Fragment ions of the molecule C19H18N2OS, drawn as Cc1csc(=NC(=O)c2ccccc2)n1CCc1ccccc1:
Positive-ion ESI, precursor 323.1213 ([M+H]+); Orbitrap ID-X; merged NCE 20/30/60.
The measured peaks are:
77.0382/10% <C6H5+>
79.0538/7% <C6H7+>
95.0487/18%
103.0538/5% <C8H7+>
105.0330/79% <C7H5O+>
105.0694/85% <C8H9+>
219.0584/2% <C11H11N2OS+>
323.1211/100% <C19H19N2OS+>
